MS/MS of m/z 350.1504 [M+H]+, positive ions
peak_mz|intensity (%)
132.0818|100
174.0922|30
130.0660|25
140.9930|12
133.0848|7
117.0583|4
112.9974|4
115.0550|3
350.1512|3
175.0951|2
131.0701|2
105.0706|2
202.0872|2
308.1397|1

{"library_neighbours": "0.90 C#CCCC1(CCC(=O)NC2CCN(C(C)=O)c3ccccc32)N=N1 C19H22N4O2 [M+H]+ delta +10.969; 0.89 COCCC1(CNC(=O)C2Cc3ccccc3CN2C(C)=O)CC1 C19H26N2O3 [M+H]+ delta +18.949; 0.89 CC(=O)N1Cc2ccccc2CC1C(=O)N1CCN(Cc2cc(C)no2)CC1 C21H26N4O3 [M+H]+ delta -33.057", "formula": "C20H19N3O3", "precursor_ion": "C20H20N3O3+", "fragments": "174.0922 C11H12NO+, 132.0818 C9H10N+, 130.0660 C9H8N+, 117.0583 C8H7N+, 115.0550 C9H7+", "name": "1-{3-[3-(3-methoxyphenyl)-1,2,4-oxadiazol-5-yl]-1,2,3,4-tetrahydroisoquinolin-2-yl}ethan-1-one", "smiles": "COc1cccc(-c2noc(C3Cc4ccccc4CN3C(C)=O)n2)c1", "instrument": "Bruker timsTOF Pro 2", "collision_energy": "20/40/60 eV combined", "ccs": "183.8"}
